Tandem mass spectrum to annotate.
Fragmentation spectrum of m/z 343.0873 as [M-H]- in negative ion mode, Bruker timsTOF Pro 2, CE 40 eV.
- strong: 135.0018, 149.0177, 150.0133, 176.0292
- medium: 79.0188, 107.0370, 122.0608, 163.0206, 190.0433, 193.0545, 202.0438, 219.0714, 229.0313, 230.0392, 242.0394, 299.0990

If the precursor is [M-H]-, then M = 343.0873 + 1.0073 = 344.0946 Da.
A 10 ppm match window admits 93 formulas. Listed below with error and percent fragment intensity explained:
C16H16N4O3S +0.8 ppm, 100%
C15H18ClFN2O4 +1.9 ppm, 99%
C11H11F3N8O2 -3.3 ppm, 99%
C10H17N8O2PS +3.8 ppm, 100%
C13H14F2N4O5 +3.9 ppm, 100%
C13H14F2N4O5 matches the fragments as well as C16H16N4O3S; still, the formula is C16H16N4O3S (+0.8 ppm, RDBE 11).
Taking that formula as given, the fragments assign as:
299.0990 C15H15N4OS-, loss of carbon dioxide (CO2)
219.0714 C10H11N4S-, loss of C6H4O3
202.0438 C10H8N3S-, loss of C6H7NO3
190.0433 C9H8N3S-, loss of C7H7NO3
176.0292 C8H6N3S-, loss of C8H9NO3
150.0133 C6H4N3S-, loss of C10H11NO3
149.0177 C7H5N2S-, loss of C9H10N2O3
135.0018 C6H3N2S-, loss of C10H12N2O3
122.0608 C7H8NO-, loss of C9H7N3O2S
For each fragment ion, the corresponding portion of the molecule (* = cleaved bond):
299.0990 *c1occc1CN1CCN(c2ncnc3ccsc23)CC1
219.0714 *N1CCN(c2ncnc3ccsc23)CC1
202.0438 *CCN(CC*)c1ncnc2ccsc12
150.0133 *N(*)c1ncnc2ccsc12
Identified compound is 3-[(4-{thieno[3,2-d]pyrimidin-4-yl}piperazin-1-yl)methyl]furan-2-carboxylic acid; C16H16N4O3S; O=C(O)c1occc1CN1CCN(c2ncnc3ccsc23)CC1
